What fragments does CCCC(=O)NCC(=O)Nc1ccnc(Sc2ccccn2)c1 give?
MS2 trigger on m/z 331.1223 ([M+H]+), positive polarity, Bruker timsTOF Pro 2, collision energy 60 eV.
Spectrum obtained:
**> 30 %** 78.034 [C5H4N+] 93.045 [C5H5N2+] 94.053 [C5H6N2+] 105.045 [C6H5N2+] 170.072 171.080 204.060 [C10H10N3S+] 216.060 [C11H10N3S+]
**5–30 %** 111.014 [C5H5NS+] 112.022 [C5H6NS+] 126.025 [C5H6N2S+] 137.017 [C6H5N2S+] 182.071 183.079 187.033 [C10H7N2S+] 230.039 [C11H8N3OS+]
CCS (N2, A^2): 181.7
